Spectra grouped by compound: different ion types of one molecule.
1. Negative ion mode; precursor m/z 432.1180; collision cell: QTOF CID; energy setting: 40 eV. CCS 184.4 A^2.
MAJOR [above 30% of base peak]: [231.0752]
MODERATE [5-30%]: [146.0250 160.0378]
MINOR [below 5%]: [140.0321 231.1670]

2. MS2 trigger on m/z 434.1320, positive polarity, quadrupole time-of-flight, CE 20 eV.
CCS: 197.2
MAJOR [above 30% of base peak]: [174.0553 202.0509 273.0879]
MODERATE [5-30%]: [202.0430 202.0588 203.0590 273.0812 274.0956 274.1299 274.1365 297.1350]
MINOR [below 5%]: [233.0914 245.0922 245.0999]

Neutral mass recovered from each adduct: 433.1253 from 432.1180 as [M-H]-, 433.1247 from 434.1320 as [M+H]+.
Question: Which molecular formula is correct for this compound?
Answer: C21H18F3N3O4
Question: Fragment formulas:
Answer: from the [M+H]+ precursor, 245.0922 C13H13N2O3+; 233.0914 C12H13N2O3+; 174.0553 C10H8NO2+
Question: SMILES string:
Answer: CC(C(=O)N(C)CC(=O)Nc1ccccc1C(F)(F)F)N1C(=O)c2ccccc2C1=O
